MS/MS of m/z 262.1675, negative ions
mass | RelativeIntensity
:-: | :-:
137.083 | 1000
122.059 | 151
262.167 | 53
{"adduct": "[M-H]-", "candidate_formulas": "C13H21N5O (+0.6 ppm), C13H29NS2 (+2.4 ppm), C10H22FN5O2 (-3.7 ppm), C12H26ClN3O (-6.3 ppm); 6 CHNOPSFCl formulas within 10 ppm", "formula": "C13H21N5O", "name": "3-(1-cyclobutylethyl)-1-[2-(dimethylamino)pyrimidin-5-yl]urea", "smiles": "CC(NC(=O)Nc1cnc(N(C)C)nc1)C1CCC1", "instrument": "Bruker timsTOF Pro 2", "collision_energy": "20 eV", "ccs": "171.7"}
